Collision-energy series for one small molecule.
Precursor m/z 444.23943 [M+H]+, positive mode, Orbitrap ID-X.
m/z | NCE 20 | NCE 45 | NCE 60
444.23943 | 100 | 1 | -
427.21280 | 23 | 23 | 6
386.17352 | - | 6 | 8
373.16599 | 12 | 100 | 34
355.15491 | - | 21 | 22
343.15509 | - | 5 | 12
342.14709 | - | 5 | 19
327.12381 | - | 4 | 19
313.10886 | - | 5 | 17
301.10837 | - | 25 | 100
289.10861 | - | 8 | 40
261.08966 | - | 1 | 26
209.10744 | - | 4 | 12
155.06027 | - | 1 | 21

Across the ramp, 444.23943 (C26H30N5O2+) is the base peak at the low end and 301.10837 (C18H13N4O+) at the high end.
Fragment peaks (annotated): 427.21280 C26H27N4O2+; 373.16599 C22H21N4O2+; 355.15491 C22H19N4O+; 343.15509 C21H19N4O+; 327.12381 C20H15N4O+; 313.10886 C19H13N4O+; 301.10837 C18H13N4O+; 289.10861 C17H13N4O+. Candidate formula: C26H29N5O2. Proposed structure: N1(c2cccc3ccc(-n4cnc5cc(OCC6(C)COC6)ccc54)nc23)CCC(N)CC1. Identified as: Crenolanib.
